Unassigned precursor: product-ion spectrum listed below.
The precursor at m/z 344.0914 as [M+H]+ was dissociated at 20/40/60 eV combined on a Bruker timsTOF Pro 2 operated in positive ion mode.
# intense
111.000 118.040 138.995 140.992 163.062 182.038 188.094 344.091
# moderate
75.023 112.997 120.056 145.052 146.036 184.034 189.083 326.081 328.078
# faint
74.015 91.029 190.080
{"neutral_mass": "343.0836", "precursor_ion": "C16H15ClN5O2+", "fragments": "188.094 C9H10N5+, 182.038 C9H9ClNO+, 163.062 C7H7N4O+, 146.036 C7H4N3O+, 145.052 C7H5N4+, 138.995 C7H4ClO+, 118.040 C6H4N3+, 111.000 C6H4Cl+", "formula": "C16H14ClN5O2", "rdbe": "12", "groups": "amide; benzene ring; imidazole; aryl chloride", "smiles": "O=C(NCCNC(=O)c1nccn2ccnc12)c1ccc(Cl)cc1"}
